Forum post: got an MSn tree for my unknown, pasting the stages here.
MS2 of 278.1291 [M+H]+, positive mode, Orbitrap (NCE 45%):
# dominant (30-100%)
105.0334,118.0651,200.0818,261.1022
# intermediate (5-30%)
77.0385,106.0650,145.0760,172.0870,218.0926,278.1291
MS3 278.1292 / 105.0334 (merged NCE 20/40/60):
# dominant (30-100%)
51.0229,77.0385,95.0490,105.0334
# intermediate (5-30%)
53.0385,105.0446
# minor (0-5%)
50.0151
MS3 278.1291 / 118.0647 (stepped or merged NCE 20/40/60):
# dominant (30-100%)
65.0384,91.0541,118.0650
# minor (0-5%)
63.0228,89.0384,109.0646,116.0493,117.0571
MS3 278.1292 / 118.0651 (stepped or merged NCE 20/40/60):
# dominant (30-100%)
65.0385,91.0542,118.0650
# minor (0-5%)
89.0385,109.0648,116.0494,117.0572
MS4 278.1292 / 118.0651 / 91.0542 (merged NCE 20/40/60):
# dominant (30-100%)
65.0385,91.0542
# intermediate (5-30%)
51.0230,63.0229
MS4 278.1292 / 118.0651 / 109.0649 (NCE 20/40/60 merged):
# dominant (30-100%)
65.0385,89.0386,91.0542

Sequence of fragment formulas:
C17H16N3O+, minus C10H11N3 gives C7H5O+
- Formula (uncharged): C17H15N3O
- Structure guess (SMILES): Cc1ccc(-n2cnc(N)c2C(=O)c2ccccc2)cc1
